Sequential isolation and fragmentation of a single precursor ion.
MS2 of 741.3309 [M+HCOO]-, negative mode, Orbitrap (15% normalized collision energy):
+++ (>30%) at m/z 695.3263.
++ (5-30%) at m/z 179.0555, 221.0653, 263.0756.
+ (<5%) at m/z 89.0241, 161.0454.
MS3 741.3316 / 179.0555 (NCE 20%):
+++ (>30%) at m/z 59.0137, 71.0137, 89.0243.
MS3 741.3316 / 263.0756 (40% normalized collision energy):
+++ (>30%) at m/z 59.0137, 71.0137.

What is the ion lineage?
C36H53O16-, minus C30H42O10 gives C6H11O6-
C36H53O16-, minus C26H38O8 gives C10H15O8-
{"formula": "C35H52O14", "class": "Lipids and lipid-like molecules > Steroids and steroid derivatives > Steroidal glycosides", "np_class": "Terpenoids > Steroids > Cardenolides", "smiles": "CC12CCC(OC3OC(CO)C(O)C(O)C3OC3OC(CO)C(O)C(O)C3O)CC1=CCC1C2CCC2(C)C(C3=CC(=O)OC3)CCC12O", "name": "Xysmalorin", "main_family": "Apocynaceae"}
